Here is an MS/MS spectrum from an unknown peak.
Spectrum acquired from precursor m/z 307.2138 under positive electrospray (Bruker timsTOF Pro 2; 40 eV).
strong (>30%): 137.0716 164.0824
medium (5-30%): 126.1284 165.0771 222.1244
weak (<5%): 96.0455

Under [M+H]+, neutral M equals 307.2138 - 1.0073 = 306.2065 Da.
Considering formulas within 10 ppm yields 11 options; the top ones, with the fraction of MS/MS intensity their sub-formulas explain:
C13H27FN4O3 -0.6 ppm, 96%
C9H26N10S +0.9 ppm, 96%
C14H31N2O3P -2.3 ppm, 50%
C16H26N4O2 +3.1 ppm, 100%
C11H27ClN8 +5.9 ppm, 98%
C11H27ClN8 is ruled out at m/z 96.0455, a fragment that C16H26N4O2 explains as C5H6NO+.
Going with C16H26N4O2 here - most fragments fit it, +3.1 ppm off, RDBE 6.
Annotated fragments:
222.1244 C11H16N3O2+, loss of piperidine (C5H11N)
164.0824 C8H10N3O+, loss of C8H17NO
137.0716 C7H9N2O+, loss of C9H18N2O
126.1284 C8H16N+, loss of C8H11N3O2
96.0455 C5H6NO+, loss of C11H21N3O
The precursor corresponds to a C16H26N4O2 species with structure O=C(Cc1c(C)nc(C)[nH]c1=O)NC(C)CN1CCCCC1.
